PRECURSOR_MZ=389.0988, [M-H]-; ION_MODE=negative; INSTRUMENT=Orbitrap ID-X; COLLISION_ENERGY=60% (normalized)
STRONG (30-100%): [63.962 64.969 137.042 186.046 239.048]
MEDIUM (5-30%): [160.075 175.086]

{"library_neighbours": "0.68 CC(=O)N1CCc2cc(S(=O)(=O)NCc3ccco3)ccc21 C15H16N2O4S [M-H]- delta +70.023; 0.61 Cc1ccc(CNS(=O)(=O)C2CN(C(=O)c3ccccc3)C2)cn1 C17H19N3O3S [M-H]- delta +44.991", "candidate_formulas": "C19H22N2O3S2 (-2.8 ppm), C19H19FN2O4S (+2.9 ppm), C30H14O (+4.1 ppm); 88 CHNOPSFCl formulas within 5 ppm", "formula": "C19H22N2O3S2", "smiles": "O=C1CCCN1c1ccc(S(=O)(=O)NCc2csc3c2CCCC3)cc1", "name": "4-(2-oxopyrrolidin-1-yl)-N-(4,5,6,7-tetrahydro-1-benzothiophen-3-ylmethyl)benzenesulfonamide"}
